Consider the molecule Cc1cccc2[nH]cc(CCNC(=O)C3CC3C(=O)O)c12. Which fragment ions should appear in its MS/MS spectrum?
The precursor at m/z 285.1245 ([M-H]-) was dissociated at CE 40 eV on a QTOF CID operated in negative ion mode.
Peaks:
mz: 84.046 110.026 241.134 130.066 142.066
height: 100 15 6 3 2
Collision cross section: 164.0
